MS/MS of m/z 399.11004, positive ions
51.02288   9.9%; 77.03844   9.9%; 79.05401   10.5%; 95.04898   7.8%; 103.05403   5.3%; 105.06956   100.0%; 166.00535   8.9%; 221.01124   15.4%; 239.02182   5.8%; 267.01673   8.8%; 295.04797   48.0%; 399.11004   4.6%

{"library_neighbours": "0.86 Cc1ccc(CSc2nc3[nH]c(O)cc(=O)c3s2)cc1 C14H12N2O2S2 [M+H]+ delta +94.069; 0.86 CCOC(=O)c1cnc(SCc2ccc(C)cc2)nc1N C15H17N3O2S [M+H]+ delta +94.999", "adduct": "[M+H]+", "neutral_mass": "398.1033", "formula": "C21H19ClN2O4", "fragments": "295.04797 C13H12ClN2O4+, 267.01673 C11H8ClN2O4+, 239.02182 C10H8ClN2O3+, 221.01124 C10H6ClN2O2+, 105.06956 C8H9+, 103.05403 C8H7+, 79.05401 C6H7+, 77.03844 C6H5+", "rdbe": "13", "smiles": "c1cccc(-n2nc(C(=O)OCC)c(OCc3ccc(C)cc3)cc2=O)c1Cl", "instrument": "Orbitrap ID-X, MSn scans merged into one pseudo-MS2", "collision_energy": "merged NCE 15/20/40/60"}
